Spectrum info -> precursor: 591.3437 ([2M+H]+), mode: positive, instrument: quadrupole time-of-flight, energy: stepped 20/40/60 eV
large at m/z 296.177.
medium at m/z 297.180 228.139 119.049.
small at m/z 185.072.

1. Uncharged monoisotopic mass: 295.1685
2. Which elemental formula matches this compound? C18H21N3O
3. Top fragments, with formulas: 296.177 C18H22N3O+; 228.139 C15H18NO+; 119.049 C8H7O+
4. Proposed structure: N1(C(=O)c2cccc(Cn3ccnc3)c2)CCCC12CCC2
